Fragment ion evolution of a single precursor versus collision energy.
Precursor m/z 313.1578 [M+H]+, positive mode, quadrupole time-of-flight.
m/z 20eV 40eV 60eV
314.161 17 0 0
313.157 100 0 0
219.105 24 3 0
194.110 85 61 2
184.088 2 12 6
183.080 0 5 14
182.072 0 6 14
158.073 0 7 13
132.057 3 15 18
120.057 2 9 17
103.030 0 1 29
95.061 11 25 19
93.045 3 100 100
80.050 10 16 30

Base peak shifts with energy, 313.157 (C16H18FN6+) first, then 93.045 (C5H5N2+) at the top of the ramp.
Q: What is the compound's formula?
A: C16H17FN6
Q: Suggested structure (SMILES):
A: N#Cc1cccnc1NCC1CC(F)CN1Cc1cncnc1
Q: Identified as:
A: 2-({[(2S,4S)-4-fluoro-1-[(pyrimidin-5-yl)methyl]pyrrolidin-2-yl]methyl}amino)pyridine-3-carbonitrile
